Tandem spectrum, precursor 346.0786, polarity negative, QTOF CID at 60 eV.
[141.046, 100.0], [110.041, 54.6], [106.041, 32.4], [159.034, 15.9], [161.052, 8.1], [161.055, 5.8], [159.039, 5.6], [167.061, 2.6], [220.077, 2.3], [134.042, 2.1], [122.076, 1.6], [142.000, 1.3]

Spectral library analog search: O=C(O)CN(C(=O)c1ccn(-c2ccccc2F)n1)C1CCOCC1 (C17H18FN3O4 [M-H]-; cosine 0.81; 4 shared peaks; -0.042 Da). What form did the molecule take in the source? [M-H]-. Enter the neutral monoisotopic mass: 347.0852. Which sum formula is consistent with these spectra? C15H14FN5O2S. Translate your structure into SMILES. Cc1cc(C)nc(NS(=O)(=O)c2cnn(-c3ccccc3F)c2)n1.
